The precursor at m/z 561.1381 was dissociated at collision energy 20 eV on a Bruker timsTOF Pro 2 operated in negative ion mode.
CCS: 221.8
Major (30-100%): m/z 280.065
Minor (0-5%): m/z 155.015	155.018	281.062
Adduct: [2M-H]-
Formula: C13H15NO4S
Groups: carboxylic acid, sulfonamide, benzene ring, alkyne
Smiles: C#CCCC(NS(=O)(=O)c1ccc(C)cc1)C(=O)O
